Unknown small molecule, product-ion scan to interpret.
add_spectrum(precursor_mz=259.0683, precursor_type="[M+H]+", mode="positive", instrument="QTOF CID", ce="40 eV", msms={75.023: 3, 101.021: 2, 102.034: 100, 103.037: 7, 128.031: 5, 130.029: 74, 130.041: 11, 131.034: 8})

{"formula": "C14H8F2N2O", "smiles": "N#Cc1cccc(C(=O)Nc2ccc(F)cc2F)c1"}
